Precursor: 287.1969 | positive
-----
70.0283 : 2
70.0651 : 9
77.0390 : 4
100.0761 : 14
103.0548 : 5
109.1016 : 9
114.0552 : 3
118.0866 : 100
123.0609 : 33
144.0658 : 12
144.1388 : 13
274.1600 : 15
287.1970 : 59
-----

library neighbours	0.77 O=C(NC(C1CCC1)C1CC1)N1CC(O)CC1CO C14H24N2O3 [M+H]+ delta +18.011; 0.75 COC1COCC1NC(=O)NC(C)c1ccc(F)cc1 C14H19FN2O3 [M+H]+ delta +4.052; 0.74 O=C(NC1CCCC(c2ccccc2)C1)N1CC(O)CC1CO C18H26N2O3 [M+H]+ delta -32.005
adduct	[M+H]+
formula	C14H26N2O4
precursor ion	C14H27N2O4+
rdbe	3
smiles	CC1(C)CCC(CNC(=O)N2CCOCC2CO)OC1
name	(3R)-N-[(5,5-dimethyloxan-2-yl)methyl]-3-(hydroxymethyl)morpholine-4-carboxamide
instrument	Bruker timsTOF Pro 2
collision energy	20/40/60 eV combined
ccs	170.9
